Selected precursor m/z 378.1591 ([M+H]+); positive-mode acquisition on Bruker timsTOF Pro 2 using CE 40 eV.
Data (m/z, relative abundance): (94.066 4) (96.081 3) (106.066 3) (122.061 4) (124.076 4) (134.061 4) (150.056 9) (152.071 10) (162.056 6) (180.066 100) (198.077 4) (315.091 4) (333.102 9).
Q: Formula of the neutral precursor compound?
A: C19H24ClN3O3
Q: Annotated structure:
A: CN(C)C(CNC(=O)c1coc(C2CCOCC2)n1)c1ccc(Cl)cc1
